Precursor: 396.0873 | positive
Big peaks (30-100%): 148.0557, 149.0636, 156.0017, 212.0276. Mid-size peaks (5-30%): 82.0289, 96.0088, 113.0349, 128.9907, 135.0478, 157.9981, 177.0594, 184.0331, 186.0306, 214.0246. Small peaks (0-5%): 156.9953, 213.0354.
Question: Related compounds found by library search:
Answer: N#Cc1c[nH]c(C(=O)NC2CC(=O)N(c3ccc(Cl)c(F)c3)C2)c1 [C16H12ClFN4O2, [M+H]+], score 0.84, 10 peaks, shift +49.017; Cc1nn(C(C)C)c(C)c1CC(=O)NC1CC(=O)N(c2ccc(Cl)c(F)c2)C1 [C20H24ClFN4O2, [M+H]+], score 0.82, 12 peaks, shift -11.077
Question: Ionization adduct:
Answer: [M+H]+
Question: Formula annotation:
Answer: C16H15ClFN5O4
Question: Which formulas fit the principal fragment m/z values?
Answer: 212.0276 C10H8ClFNO+; 184.0331 C9H8ClFN+; 156.0017 C7H4ClFN+; 149.0636 C9H8FN+; 148.0557 C9H7FN+
Question: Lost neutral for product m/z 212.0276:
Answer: C6H8N4O3
Question: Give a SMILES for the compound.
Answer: O=C1NC(=O)C2(CN(C(=O)NC3CC(=O)N(c4ccc(Cl)c(F)c4)C3)C2)N1
Question: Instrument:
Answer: Bruker timsTOF Pro 2
Question: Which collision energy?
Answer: 60 eV
Question: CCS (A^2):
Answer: 191.7
